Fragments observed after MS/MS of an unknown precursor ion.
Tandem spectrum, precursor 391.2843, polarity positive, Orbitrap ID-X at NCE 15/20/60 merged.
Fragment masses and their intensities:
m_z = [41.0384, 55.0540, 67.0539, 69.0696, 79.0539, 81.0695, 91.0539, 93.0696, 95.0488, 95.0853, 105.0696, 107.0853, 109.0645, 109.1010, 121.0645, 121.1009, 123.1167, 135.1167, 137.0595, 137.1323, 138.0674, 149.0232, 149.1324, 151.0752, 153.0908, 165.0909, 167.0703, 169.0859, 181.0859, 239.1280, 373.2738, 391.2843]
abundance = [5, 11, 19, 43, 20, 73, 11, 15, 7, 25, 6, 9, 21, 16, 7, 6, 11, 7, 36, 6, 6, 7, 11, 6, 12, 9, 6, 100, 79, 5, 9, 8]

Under [M+H]+, neutral M equals 391.2843 - 1.0073 = 390.2770 Da.
Accurate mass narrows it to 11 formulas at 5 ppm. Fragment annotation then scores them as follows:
C24H38O4 0.0 ppm, 100%
C22H40F2OS +0.6 ppm, 85%
C17H38N6O2S -1.7 ppm, 86%
C18H39N4O3P +2.7 ppm, 72%
C17H35FN6O3 +4.0 ppm, 70%
Note: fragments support C24H38O4 best. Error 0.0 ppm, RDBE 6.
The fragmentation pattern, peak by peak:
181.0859 C10H13O3+, loss of C14H26O
169.0859 C9H13O3+, loss of C15H26O
137.0595 C8H9O2+, loss of C16H30O2
109.0645 C7H9O+, loss of C17H30O3
95.0853 C7H11+, loss of C17H28O4
81.0695 C6H9+, loss of C18H30O4
79.0539 C6H7+, loss of C18H32O4
69.0696 C5H9+, loss of C19H30O4; prenyl cation
67.0539 C5H7+, loss of C19H32O4
Matched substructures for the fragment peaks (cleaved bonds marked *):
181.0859 *CC1C(*)C(OC)=C(OC)C(=O)C1C
95.0853 *CCC=C(C)CC*
81.0695 *CCC=C(C)C
69.0696 *CC=C(C)C
Biosynthetic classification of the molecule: Terpenoids / Meroterpenoids / Prenyl quinone meroterpenoids
Reported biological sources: Taiwanofungus camphoratus
The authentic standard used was antroquinonol, C24H38O4, SMILES COC1=C(OC)C(O)C(CC=C(C)CCC=C(C)CCC=C(C)C)C(C)C1=O.
